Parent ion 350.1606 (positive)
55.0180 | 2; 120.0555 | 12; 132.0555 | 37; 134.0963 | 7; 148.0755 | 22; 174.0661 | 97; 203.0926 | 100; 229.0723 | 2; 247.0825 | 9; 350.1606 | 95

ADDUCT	[M+H]+
NEUTRAL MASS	349.1539
FORMULA	C19H19N5O2
FRAGMENTS	203.0926 C10H11N4O+, 174.0661 C9H8N3O+, 148.0755 C9H10NO+, 132.0555 C7H6N3+, 120.0555 C6H6N3+
RDBE	13
SMILES	Cc1ccc(NC(=O)N2CC(c3nc(-c4cccnc4)no3)C2)cc1C
INSTRUMENT	Orbitrap ID-X
COLLISION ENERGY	NCE 20
